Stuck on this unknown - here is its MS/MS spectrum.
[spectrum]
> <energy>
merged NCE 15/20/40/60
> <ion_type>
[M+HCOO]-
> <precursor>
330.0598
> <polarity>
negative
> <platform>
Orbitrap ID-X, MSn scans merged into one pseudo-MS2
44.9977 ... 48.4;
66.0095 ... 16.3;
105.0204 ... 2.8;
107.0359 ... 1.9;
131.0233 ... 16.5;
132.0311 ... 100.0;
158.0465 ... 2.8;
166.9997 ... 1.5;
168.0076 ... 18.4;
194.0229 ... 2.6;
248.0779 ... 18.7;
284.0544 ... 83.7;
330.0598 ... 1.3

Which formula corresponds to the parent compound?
C10H12ClN5O3
Translate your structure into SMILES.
Clc1nc(N)c2ncn(C3CC(O)C(CO)O3)c2n1
Assigned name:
Cladribine
